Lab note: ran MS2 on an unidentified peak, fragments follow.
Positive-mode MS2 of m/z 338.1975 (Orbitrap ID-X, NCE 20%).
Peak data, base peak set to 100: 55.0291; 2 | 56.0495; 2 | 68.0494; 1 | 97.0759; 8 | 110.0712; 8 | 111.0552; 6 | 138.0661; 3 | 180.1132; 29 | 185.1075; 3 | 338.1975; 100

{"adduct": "[M+H]+", "neutral_mass": "337.1903", "precursor_ion": "C19H24N5O+", "fragments": "180.1132 C9H14N3O+; 111.0552 C5H7N2O+; 110.0712 C5H8N3+; 97.0759 C5H9N2+", "formula": "C19H23N5O", "rdbe": "11", "groups": "tertiary amine, benzene ring, imidazole", "smiles": "CC(C)c1noc(CN2CC(n3c(C4CC4)nc4ccccc43)C2)n1"}
